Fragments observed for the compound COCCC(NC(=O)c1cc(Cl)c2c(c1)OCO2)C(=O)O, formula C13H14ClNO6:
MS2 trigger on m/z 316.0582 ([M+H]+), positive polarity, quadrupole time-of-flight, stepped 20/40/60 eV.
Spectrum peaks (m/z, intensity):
below 5%: 284.040, 208.016 [C10H7ClNO2+], 238.029 [C11H9ClNO3+], 298.052 [C13H13ClNO5+], 286.023
5-30%: 154.989 [C7H4ClO2+], 284.035 [C12H11ClNO5+], 99.000 [C5H4Cl+]
above 30% of base peak: 182.985 [C8H4ClO3+]
